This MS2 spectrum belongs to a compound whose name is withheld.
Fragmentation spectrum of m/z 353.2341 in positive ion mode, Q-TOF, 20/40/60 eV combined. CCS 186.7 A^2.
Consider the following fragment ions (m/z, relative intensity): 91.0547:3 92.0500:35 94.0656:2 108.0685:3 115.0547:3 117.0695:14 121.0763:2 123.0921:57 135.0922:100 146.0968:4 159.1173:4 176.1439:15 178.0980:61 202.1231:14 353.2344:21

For [M+H]+ the neutral molecule weighs 353.2341 - 1.0073 = 352.2268.
Candidates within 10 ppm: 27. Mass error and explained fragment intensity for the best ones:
C21H28N4O +1.5 ppm, 95%
C18H29FN4O2 -1.8 ppm, 95%
C19H33N2O2P -3.2 ppm, 76%
C14H25FN10 +5.8 ppm, 72%
C18H32N4OS -8.1 ppm, 95%
Parsimony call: C21H28N4O (+1.5 ppm, RDBE 10) beats C18H29FN4O2, which covers the fragments equally but needs more heteroatom kinds.
Interpreting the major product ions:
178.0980 C9H12N3O+, loss of C12H17N
176.1439 C12H18N+, loss of C9H11N3O
135.0922 C8H11N2+, loss of C13H18N2O
123.0921 C7H11N2+, loss of C14H18N2O
92.0500 C6H6N+, loss of C15H23N3O
Bond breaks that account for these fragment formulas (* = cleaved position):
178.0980 *C(=O)NCc1cccnc1N(C)C
176.1439 *N1CCc2ccccc2C(C)(C)C1
135.0922 *Cc1cccnc1N(C)C
123.0921 *c1cccnc1N(C)C
Structure: CN(C)c1ncccc1CNC(=O)N1CCc2ccccc2C(C)(C)C1 (C21H28N4O).
